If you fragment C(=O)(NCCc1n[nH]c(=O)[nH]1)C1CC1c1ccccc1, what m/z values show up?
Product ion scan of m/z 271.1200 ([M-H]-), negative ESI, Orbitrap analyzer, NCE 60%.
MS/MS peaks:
mz | I(rel) | label
40.0188 | 3 | C2H2N-
41.9981 | 100 | CNO-
55.0297 | 5 | 
98.0356 | 73 | C3H4N3O-
110.0356 | 8 | C4H4N3O-
127.0621 | 12 | C4H7N4O-
